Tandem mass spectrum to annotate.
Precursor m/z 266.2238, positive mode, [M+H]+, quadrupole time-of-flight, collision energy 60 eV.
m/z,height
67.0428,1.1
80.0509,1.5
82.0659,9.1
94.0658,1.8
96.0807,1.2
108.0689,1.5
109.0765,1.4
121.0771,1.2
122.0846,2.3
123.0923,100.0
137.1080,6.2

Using [M+H]+, the arithmetic 266.2238 - 1.0073 gives 265.2165 Da for M.
How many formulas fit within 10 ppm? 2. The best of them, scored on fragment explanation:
C12H28FN3O2 -0.1 ppm, 1%
C15H27N3O +4.2 ppm, 100%
On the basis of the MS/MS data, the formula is C15H27N3O (+4.2 ppm; 4 rings and double bonds).
Reading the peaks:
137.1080 C8H13N2+, loss of C7H15NO
123.0923 C7H11N2+, loss of C8H17NO
82.0659 C5H8N+, loss of C10H20N2O
Substructures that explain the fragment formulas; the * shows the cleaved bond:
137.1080 *CCc1c(C)nn(C)c1C
123.0923 *Cc1c(C)nn(C)c1C
Output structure CCCN(CCC)C(=O)CCc1c(C)nn(C)c1C, formula C15H27N3O.
